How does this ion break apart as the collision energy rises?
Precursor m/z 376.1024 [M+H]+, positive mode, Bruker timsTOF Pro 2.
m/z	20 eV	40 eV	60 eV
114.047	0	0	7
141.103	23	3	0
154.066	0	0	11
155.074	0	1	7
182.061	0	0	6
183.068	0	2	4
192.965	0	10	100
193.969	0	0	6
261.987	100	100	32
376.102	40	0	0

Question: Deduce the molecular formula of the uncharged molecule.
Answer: C18H22BrN3O
Question: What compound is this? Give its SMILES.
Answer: CNCC1CCN(C(=O)c2ccc(-c3ccccc3Br)n2C)C1
